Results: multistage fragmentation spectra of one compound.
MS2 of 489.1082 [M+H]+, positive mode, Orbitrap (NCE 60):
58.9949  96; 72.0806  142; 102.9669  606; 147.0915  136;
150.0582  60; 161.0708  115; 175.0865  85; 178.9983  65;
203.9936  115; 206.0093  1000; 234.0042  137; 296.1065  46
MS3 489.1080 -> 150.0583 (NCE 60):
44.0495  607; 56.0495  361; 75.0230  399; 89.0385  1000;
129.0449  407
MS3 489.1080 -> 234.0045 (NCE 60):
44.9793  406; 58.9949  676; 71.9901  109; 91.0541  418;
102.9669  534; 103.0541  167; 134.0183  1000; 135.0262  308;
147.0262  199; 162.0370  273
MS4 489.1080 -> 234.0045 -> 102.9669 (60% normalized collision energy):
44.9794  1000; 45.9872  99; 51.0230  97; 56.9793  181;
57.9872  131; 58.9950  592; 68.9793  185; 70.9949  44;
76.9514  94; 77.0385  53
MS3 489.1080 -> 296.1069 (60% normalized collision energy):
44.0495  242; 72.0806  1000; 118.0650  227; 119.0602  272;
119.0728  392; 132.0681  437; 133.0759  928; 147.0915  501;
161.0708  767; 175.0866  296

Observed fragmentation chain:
C22H25N4O3S3+ -(C17H13N3OS2)-> C5H12NO2S+
C22H25N4O3S3+ -(C11H17N3O2S)-> C11H8NOS2+
formula: C22H24N4O3S3
smiles: CS(=O)(=O)N1CCN(c2ccccc2NC(=O)CSc2nc(-c3ccccc3)cs2)CC1
